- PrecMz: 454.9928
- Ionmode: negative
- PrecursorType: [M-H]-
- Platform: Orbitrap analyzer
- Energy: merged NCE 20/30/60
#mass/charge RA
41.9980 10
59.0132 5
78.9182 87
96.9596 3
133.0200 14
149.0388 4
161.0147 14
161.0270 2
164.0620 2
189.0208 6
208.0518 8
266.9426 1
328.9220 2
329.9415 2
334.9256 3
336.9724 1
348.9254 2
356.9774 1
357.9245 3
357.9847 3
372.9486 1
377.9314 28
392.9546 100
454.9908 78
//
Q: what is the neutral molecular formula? C17H15BrClFN4O3. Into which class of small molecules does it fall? Organoheterocyclic compounds > Benzimidazoles. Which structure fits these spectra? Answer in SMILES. Cn1cnc2c(F)c(Nc3ccc(Br)cc3Cl)c(C(=O)NOCCO)cc21. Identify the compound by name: Selumetinib.
